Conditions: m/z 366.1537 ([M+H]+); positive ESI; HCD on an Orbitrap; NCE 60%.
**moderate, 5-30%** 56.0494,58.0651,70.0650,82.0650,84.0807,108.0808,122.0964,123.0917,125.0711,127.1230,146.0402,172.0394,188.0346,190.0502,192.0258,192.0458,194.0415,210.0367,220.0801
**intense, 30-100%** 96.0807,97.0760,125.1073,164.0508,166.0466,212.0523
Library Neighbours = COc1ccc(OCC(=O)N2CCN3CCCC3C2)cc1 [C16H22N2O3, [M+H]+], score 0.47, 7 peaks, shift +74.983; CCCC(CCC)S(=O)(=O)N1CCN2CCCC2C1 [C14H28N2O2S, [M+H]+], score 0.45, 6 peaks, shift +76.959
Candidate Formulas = C17H18F3N5O (+0.2 ppm), C13H23F4NO6 (+0.7 ppm), C16H29Cl2N3S (+1.4 ppm), C15H23N7S2 (+2.2 ppm), C13H25FN5O2PS (+3.7 ppm); 36 CHNOPSFCl formulas within 5 ppm
Formula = C17H18F3N5O
Groups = amide; tertiary amine; benzene ring; piperazine; pyrrolidine; trifluoromethyl
Smiles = n1nn(-c2ccccc2C(F)(F)F)cc1C(=O)N1CCN2CCCC2C1
